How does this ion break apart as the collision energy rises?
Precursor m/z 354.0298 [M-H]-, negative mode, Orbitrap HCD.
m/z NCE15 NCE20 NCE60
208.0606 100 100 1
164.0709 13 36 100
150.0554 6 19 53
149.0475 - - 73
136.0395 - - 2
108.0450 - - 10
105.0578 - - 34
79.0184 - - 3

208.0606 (C10H10NO4-) is most intense at low collision energy but is overtaken by 164.0709 (C9H10NO2-) at high collision energy.
1. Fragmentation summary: 208.0606 C10H10NO4-; 164.0709 C9H10NO2-; 150.0554 C8H8NO2-; 149.0475 C8H7NO2-; 108.0450 C6H6NO-; 105.0578 C7H7N-
2. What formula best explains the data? C16H15Cl2NO4
3. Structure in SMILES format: C1(C(=O)O)=C(C)NC(C)=C(C(=O)OC)C1c1cccc(Cl)c1Cl
